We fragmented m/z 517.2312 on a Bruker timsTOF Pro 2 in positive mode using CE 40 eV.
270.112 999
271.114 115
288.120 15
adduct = [2M+Na]+
neutral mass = 247.1208
formula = C14H17NO3
rdbe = 7
